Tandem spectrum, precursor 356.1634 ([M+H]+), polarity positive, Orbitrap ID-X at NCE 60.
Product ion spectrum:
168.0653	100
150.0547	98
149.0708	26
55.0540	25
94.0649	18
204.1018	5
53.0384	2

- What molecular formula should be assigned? C16H25N3O4S
- Tentative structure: Cc1cc(C)n(CC2CC2)c(=O)c1C(=O)NCCS(=O)(=O)N(C)C
